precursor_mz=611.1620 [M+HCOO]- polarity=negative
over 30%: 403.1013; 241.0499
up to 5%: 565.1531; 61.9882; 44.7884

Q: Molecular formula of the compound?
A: C26H30O14
Q: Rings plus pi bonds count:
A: 12
Q: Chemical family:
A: Phenylpropanoids and polyketides > 2-arylbenzofuran flavonoids
Q: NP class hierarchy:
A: Shikimates and Phenylpropanoids > Isoflavonoids
Q: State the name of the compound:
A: Mulberroside F
Q: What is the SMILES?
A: OCC1OC(Oc2cc(O)cc(-c3cc4ccc(OC5OC(CO)C(O)C(O)C5O)cc4o3)c2)C(O)C(O)C1O
Q: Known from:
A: Morus alba
Q: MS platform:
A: Orbitrap ID-X
Q: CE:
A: NCE 20%
